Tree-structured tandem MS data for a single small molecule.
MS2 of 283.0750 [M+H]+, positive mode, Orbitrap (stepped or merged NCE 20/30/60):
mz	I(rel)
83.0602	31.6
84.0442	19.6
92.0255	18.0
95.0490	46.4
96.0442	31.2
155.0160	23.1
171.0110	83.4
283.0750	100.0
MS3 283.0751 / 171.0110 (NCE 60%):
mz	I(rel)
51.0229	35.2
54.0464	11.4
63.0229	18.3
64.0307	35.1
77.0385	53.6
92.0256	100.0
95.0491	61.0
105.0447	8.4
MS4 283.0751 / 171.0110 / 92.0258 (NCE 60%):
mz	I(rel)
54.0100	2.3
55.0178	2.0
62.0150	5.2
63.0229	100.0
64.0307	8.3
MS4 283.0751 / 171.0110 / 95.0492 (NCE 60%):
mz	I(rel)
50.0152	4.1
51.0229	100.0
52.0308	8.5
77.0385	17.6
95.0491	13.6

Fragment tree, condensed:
C12H15N2O4S+, minus C5H8N2O gives C7H7O3S+, minus CH3O2S gives C6H4O+
C12H15N2O4S+, minus C5H8N2O gives C7H7O3S+, minus CO2S gives C6H7O+
{"formula": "C12H14N2O4S", "smiles": "COc1ccc(S(=O)(=O)NCc2ocnc2C)cc1"}
